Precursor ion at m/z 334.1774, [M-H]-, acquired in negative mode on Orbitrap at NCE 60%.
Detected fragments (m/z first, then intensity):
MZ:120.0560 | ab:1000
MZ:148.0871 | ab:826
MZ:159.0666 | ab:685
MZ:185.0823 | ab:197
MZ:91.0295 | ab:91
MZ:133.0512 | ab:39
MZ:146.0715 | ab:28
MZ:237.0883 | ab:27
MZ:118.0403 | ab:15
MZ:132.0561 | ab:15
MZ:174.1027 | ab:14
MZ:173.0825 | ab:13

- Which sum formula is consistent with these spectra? C18H21N7
- Translate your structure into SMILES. c1nc(C2CCC2)cc(N2CCN(c3ncnc4cc[nH]c34)CC2)n1
